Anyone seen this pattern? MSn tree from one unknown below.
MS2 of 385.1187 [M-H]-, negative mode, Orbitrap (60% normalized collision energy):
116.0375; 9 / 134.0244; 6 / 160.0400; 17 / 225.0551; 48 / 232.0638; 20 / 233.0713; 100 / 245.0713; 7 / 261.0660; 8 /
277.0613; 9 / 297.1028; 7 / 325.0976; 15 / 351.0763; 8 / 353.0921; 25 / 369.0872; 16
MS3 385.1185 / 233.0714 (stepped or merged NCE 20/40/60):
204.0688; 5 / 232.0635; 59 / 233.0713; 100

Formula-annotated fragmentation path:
C23H17N2O4-, minus C8H8O3 gives C15H9N2O-
Top-ranked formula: C23H18N2O4
Tentative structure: COc1ccccc1-n1c(C=Cc2ccc(O)c(O)c2)nc2ccccc2c1=O
